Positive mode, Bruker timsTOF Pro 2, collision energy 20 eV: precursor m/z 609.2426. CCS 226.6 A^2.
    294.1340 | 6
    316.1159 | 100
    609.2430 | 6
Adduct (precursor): [2M+Na]+. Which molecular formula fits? C15H19NO5. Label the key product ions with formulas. 316.1159 C15H19NNaO5+.
